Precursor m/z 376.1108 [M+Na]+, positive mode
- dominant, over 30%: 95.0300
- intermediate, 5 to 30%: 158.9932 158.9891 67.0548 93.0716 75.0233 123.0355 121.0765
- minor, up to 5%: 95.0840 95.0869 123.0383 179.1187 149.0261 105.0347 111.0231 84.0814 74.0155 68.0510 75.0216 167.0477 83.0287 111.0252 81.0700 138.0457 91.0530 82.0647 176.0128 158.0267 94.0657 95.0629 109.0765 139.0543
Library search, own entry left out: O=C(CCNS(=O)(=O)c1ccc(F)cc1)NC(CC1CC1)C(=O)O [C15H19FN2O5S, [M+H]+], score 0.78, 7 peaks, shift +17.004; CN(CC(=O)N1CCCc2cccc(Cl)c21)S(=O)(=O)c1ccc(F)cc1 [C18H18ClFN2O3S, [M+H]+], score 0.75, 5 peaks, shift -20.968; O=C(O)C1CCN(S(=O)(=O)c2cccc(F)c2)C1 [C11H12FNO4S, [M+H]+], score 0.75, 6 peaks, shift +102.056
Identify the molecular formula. C16H20FN3O3S
Annotation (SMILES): Cc1nc(C2(NS(=O)(=O)c3ccccc3F)CCCCCC2)no1
Which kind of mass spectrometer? Bruker timsTOF Pro 2
Which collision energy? 60 eV
CCS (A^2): 183.8
